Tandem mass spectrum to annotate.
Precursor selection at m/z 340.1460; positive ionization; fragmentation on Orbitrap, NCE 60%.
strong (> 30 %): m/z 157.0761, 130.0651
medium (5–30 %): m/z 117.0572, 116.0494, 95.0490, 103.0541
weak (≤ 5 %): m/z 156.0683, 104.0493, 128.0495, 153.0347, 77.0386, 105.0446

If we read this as [M+H]+, the neutral should be 340.1460 - 1.0073 = 339.1387 Da.
Candidates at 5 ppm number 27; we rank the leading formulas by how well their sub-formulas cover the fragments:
C19H18FN3O2 +1.2 ppm, 100%
C16H19F2N3O3 -2.1 ppm, 100%
C22H17N3O +4.6 ppm, 99%
Fragment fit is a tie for C19H18FN3O2 and C16H19F2N3O3. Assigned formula C19H18FN3O2 (+1.2 ppm, RDBE 12).
Consistent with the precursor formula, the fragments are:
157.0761 C10H9N2+, loss of C9H10FNO2
156.0683 C10H8N2+, loss of C9H11FNO2
130.0651 C9H8N+, loss of C10H11FN2O2
117.0572 C8H7N+, loss of C11H12FN2O2
116.0494 C8H6N+, loss of C11H13FN2O2
The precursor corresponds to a C19H18FN3O2 species with structure COc1cccc(C(=O)N(C)Cc2ccn(-c3ccccc3)n2)c1F.
